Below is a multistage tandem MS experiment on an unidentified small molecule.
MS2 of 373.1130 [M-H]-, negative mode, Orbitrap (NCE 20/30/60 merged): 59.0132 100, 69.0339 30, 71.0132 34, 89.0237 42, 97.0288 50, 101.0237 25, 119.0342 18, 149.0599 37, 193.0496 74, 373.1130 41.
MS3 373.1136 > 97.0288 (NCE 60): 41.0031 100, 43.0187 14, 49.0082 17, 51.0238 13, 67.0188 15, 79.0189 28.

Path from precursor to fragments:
C16H21O10- -(C11H16O8)-> C5H5O2-
formula	C16H22O10
np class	Terpenoids > Monoterpenoids > Secoiridoid monoterpenoids
smiles	OC1C(CO)OC(OC2OC=C3C(=O)OC(O)CC3C2C=C)C(O)C1O
name	Secologanic acid
main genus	Sinoadina
